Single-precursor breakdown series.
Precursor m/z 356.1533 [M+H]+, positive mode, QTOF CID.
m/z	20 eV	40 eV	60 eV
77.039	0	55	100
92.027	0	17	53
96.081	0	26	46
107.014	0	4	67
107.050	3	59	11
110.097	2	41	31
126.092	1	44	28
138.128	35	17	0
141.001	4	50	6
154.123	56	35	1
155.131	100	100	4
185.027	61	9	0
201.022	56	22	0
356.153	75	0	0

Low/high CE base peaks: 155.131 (C9H17NO+) / 77.039 (C6H5+).
{"formula": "C17H25NO5S", "smiles": "COc1cccc(OC)c1S(=O)(=O)N1CC(C)(C)OC2CCCC21"}
